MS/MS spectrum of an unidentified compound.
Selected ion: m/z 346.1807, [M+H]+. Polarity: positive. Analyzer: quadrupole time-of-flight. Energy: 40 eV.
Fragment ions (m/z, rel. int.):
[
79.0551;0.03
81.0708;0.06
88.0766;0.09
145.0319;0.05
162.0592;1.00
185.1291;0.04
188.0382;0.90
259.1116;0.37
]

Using [M+H]+, the arithmetic 346.1807 - 1.0073 gives 345.1734 Da for M.
46 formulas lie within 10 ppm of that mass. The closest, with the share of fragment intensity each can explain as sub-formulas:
C14H25FN5O2P +1.3 ppm, 100%
C13H21F2N7O2 +2.7 ppm, 100%
C15H27N3O4S +3.5 ppm, 100%
C10H28ClN7O2S +5.9 ppm, 93%
C16H20FN7O +6.0 ppm, 100%
No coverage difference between C15H27N3O4S and C13H21F2N7O2 was observed; formula = C15H27N3O4S (+3.5 ppm, RDBE 4).
Formulas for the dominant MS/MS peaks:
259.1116 C11H19N2O3S+, loss of morpholine (C4H9NO)
188.0382 C7H10NO3S+, loss of C8H18N2O
185.1291 C9H17N2O2+, loss of C6H11NO2S
162.0592 C6H12NO2S+, loss of C9H16N2O2
145.0319 C6H9O2S+, loss of C9H19N3O2
88.0766 C4H10NO+, loss of C11H18N2O3S
81.0708 C6H9+, loss of C9H19N3O4S
Structure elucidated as CC(C)(CNC(=O)N1CC2CCS(=O)(=O)C2C1)N1CCOCC1; its formula is C15H27N3O4S.
